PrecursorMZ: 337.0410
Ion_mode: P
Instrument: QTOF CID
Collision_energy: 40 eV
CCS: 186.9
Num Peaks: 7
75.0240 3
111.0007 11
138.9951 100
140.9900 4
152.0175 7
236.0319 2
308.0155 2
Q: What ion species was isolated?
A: [M+H]+
Q: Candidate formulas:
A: C15H13ClN2O3S (+0.5 ppm), C16H14ClO4P (+5.7 ppm), C10H11Cl2FN6O2 (+9.7 ppm); 119 CHNOPSFCl formulas within 10 ppm
Q: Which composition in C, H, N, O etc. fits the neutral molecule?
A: C15H13ClN2O3S
Q: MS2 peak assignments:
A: 152.0175 C7H6NOS+; 138.9951 C7H4ClO+; 75.0240 C6H3+
Q: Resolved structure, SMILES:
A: O=C(Nc1sc2c(c1C(=O)O)CCNC2)c1ccc(Cl)cc1
